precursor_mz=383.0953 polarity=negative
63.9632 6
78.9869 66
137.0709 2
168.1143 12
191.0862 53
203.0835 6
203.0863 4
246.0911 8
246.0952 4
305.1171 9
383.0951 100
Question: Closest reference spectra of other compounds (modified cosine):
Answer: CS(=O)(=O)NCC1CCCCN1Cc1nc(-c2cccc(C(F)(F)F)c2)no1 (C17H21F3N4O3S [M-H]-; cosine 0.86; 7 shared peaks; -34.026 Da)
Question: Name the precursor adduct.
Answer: [M-H]-
Question: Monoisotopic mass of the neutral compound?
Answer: 384.1023
Question: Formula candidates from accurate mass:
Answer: C16H21ClN4O3S (+0.7 ppm), C17H22ClN2O4P (+5.2 ppm), C11H21N4O9P (-5.3 ppm), C12H23ClF2O9 (+7.1 ppm), C11H18F6N4O2S (-7.5 ppm); 167 CHNOPSFCl formulas within 10 ppm
Question: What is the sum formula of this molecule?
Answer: C16H21ClN4O3S
Question: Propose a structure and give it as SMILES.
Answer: CS(=O)(=O)NCC1CCCCN1Cc1nc(-c2cccc(Cl)c2)no1
Question: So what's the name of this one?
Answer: N-[(1-{[3-(3-chlorophenyl)-1,2,4-oxadiazol-5-yl]methyl}piperidin-2-yl)methyl]methanesulfonamide
Question: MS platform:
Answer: Bruker timsTOF Pro 2
Question: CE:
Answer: 20/40/60 eV combined
Question: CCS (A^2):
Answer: 197.8
